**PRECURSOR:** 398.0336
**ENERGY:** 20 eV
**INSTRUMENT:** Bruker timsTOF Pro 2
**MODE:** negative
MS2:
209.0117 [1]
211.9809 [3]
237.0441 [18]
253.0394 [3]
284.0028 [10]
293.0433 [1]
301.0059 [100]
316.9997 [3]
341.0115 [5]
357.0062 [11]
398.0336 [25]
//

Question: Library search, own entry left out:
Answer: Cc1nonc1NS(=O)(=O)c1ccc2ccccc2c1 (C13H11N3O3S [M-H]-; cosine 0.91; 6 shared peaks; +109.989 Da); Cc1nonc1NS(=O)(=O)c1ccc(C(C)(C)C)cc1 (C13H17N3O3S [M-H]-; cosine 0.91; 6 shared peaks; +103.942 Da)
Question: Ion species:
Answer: [M-H]-
Question: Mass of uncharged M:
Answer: 399.0404
Question: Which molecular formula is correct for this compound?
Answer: C14H14ClN5O5S
Question: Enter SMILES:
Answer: n1(C)c(C(=O)OCC)c(Cl)c2ncc(S(=O)(=O)Nc3nonc3C)cc21
